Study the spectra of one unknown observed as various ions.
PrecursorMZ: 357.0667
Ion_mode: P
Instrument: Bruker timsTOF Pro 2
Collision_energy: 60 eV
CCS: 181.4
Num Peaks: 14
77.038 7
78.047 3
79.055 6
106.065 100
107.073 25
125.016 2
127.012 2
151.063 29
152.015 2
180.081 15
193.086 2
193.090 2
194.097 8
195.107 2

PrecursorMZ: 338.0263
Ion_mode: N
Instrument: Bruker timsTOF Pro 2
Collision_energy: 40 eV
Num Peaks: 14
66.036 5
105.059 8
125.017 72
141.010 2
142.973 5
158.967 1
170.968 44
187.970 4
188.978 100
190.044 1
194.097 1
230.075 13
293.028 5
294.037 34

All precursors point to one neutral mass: 339.0329 from 357.0667 as [M+NH4]+; 339.0336 from 338.0263 as [M-H]-.
1. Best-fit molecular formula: C15H14ClNO4S
2. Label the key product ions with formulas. from the [M-H]- precursor, 294.037 C14H13ClNO2S-; 188.978 C7H6ClO2S-; 170.968 C7H4ClOS-; 125.017 C7H6Cl-; 105.059 C7H7N-
3. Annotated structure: Cc1cc(Cl)ccc1S(=O)(=O)Nc1cccc(CC(=O)O)c1
